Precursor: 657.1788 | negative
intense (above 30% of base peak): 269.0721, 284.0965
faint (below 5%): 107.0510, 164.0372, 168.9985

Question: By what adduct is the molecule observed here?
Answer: [2M-H]-
Question: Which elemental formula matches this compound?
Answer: C14H19NO6S
Question: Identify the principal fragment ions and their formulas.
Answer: 284.0965 C13H18NO4S-
Question: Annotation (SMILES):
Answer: COc1ccc(S(=O)(=O)N2CCOCC2C)cc1CC(=O)O
Question: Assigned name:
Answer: 2-(2-methoxy-5-{[(3S)-3-methylmorpholin-4-yl]sulfonyl}phenyl)acetic acid
Question: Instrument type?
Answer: Bruker timsTOF Pro 2
Question: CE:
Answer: 40 eV
Question: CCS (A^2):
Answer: 237.2
